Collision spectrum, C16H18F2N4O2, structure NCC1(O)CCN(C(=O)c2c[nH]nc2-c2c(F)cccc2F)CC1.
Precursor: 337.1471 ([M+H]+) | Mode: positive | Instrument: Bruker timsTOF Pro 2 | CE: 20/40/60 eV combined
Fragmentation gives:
mz 96.0815 | intensity 0.14; mz 113.1077 | intensity 0.05; mz 131.1186 | intensity 0.09; mz 151.0360 | intensity 0.07; mz 152.0318 | intensity 0.08; mz 180.0262 | intensity 0.13; mz 207.0377 | intensity 1.00; mz 290.1110 | intensity 0.04; mz 319.1377 | intensity 0.16; mz 337.1483 | intensity 0.10
